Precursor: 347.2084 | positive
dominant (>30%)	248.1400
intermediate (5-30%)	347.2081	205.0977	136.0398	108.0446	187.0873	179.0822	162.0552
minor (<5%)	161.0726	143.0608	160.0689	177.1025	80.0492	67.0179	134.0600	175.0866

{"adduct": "[M+H]+", "formula": "C18H26N4O3", "rdbe": "8", "smiles": "Cc1cc(C(=O)N2CCN(C(C)C(=O)N3CCCC3)CC2)cc(O)n1", "instrument": "Bruker timsTOF Pro 2", "collision_energy": "20/40/60 eV combined", "ccs": "193.6"}
